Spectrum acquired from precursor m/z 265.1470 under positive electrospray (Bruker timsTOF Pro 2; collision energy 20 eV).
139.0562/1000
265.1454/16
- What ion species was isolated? [M+H]+
- neutral_monoisotopic_mass: 264.1386
- Neutral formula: C13H17FN4O
- Which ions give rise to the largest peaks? 139.0562 C8H8FO+
- Report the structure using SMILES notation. c1c(CN(C)Cc2ccc(OC)c(F)c2)nnn1C
